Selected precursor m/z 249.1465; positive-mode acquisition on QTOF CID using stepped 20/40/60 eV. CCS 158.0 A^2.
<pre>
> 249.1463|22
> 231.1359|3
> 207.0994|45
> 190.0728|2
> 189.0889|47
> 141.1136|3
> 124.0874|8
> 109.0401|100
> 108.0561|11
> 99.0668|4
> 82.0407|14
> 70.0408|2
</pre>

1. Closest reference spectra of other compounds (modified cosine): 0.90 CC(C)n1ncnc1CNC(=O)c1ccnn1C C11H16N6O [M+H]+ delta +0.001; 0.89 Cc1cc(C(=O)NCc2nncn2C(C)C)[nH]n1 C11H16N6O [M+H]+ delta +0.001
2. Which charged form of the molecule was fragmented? [M+H]+
3. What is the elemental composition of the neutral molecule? C11H16N6O
4. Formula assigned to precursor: C11H17N6O+
5. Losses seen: C3H6 (propene) to 207.0994
6. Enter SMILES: Cc1cc(C(=O)NCc2ncnn2C(C)C)[nH]n1
